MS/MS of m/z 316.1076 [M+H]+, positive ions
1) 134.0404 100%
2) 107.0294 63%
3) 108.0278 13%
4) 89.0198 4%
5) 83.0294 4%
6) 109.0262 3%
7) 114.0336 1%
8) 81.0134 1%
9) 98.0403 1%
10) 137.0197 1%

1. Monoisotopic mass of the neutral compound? 315.0995
2. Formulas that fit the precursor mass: C11H23ClNO5P (+0.3 ppm), C14H13F4N3O (+2.7 ppm), C10H20F2N3O2PS (+6.8 ppm); 50 CHNOPSFCl formulas within 10 ppm
3. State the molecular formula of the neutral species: C14H13F4N3O
4. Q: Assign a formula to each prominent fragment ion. 134.0404 C8H5FN+, 109.0262 C4H4F3+, 107.0294 C7H4F+, 89.0198 C4H3F2+
5. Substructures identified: amide; tertiary amine; nitrile; benzene ring; pyrrolidine; trifluoromethyl; aryl fluoride
6. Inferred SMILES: Fc1ccc(C#N)cc1CN1CC(C(N)=O)C(C(F)(F)F)C1
7. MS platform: Bruker timsTOF Pro 2
8. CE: 60 eV
9. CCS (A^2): 167.5
